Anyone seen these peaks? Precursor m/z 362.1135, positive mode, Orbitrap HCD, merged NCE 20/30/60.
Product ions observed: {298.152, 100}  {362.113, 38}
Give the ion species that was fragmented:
[M+Na]+
Which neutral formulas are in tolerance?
C16H22NO5P (+2.1 ppm), C15H21N3O4S (-2.9 ppm), C15H18FN3O5 (+3.6 ppm), C12H23Cl2N5O2 (+4.1 ppm); 30 CHNOPSFCl formulas within 5 ppm
Give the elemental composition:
C15H21N3O4S
What's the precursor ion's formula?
C15H21N3NaO4S+
So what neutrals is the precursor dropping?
O2S (sulfur dioxide) to 298.152
Which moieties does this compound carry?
ester, methoxy, tertiary amine, aniline nitrogen, sulfonamide, benzene ring, piperidine
Propose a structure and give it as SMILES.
COC(=O)CN1CCC(N2c3ccccc3N(C)S2(=O)=O)CC1
